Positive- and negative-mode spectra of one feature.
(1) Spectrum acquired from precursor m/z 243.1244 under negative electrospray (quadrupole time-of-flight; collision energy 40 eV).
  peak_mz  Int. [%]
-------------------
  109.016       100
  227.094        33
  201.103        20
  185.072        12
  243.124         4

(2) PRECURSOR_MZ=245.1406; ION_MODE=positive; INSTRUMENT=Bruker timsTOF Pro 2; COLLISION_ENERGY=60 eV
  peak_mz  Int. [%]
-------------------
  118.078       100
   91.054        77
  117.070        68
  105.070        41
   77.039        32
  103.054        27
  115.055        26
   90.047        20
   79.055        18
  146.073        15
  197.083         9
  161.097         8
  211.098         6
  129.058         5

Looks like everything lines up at 244.1317 from 243.1244 as [M-H]-; 244.1333 from 245.1406 as [M+H]+ neutral.
- Anyone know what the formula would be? C13H16N4O
- Main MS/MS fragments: from the [M-H]- precursor, 227.094 C12H11N4O-; 109.016 C3HN4O-
- Molecular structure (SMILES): CC(C)(C)c1ccc(C(=O)Nc2nnc[nH]2)cc1
